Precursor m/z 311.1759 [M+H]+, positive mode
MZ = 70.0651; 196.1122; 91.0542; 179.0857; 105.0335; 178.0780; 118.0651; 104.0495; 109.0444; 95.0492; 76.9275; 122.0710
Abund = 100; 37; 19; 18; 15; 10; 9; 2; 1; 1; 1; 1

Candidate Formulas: C10H24FN6O2P (+1.2 ppm), C19H22N2O2 (+1.6 ppm), C16H26ClF3 (+3.6 ppm), C17H27O3P (-3.7 ppm), C18H27ClO2 (-4.3 ppm); 14 CHNOPSFCl formulas within 5 ppm
Formula: C19H22N2O2
Fragments: 196.1122 C14H14N+; 179.0857 C14H11+; 105.0335 C7H5O+; 91.0542 C7H7+; 70.0651 C4H8N+
Smiles: O=C(NC(c1ccccc1)C(O)c1ccccc1)C1CCCN1
Instrument: Orbitrap ID-X
Collision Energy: NCE 60
